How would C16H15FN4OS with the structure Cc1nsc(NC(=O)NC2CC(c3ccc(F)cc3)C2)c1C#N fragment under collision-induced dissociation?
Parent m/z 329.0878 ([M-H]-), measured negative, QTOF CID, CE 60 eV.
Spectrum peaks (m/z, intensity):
65.014 966 C3HN2-
90.009 372
106.040 263
138.013 999 C5H4N3S-
CCS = 192.4
